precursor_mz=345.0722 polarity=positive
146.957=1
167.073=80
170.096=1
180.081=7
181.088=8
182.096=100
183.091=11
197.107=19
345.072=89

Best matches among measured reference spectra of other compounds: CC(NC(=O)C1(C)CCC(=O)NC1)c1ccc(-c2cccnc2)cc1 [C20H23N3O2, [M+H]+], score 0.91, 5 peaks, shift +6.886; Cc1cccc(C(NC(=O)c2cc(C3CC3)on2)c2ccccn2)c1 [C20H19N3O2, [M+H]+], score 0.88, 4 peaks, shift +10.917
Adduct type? [M+H]+
Suggest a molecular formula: C17H16N2O2S2
Precursor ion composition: C17H17N2O2S2+
Proposed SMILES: Cc1cccc(-c2ncccc2CNS(=O)(=O)c2cccs2)c1
Which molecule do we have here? N-{[2-(3-METHYLPHENYL)PYRIDIN-3-YL]METHYL}THIOPHENE-2-SULFONAMIDE
Which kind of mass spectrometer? Orbitrap ID-X
CE: NCE 20/45/60 merged
